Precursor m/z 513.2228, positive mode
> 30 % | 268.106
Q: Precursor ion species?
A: [2M+Na]+
Q: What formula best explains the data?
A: C13H15N3O2
Q: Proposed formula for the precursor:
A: C26H30N6NaO4+
Q: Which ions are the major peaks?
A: 268.106 C13H15N3NaO2+
Q: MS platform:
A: Bruker timsTOF Pro 2
Q: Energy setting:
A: 20 eV
Q: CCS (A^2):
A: 233.1
